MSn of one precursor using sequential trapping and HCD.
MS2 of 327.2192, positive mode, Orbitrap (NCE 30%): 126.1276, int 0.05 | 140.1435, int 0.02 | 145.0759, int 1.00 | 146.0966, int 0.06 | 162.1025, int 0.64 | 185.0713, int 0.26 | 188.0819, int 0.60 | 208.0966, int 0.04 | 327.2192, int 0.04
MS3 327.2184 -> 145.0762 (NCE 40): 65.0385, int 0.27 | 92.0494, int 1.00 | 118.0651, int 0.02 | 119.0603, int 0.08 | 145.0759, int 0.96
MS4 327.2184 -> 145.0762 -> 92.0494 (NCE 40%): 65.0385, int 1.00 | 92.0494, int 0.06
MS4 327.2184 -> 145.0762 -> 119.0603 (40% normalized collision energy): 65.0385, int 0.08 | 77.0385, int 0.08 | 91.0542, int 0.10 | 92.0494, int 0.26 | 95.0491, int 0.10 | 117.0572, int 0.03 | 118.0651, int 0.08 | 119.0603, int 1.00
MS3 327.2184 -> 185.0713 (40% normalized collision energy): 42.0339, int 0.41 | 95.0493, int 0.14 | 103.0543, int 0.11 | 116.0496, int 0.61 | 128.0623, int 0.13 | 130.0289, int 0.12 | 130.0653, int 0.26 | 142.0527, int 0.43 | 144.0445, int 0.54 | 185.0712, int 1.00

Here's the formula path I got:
C19H27N4O+ -(C10H18N2O)-> C9H9N2+ -(C3H3N)-> C6H6N+
C19H27N4O+ -(C10H18N2O)-> C9H9N2+ -(C2H2)-> C7H7N2+
- State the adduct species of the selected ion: [M+H]+
- Formula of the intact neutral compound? C19H26N4O
- Give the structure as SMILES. CC(NC(=O)NC1CCC2CCCC2C1)c1nc2ccccc2[nH]1
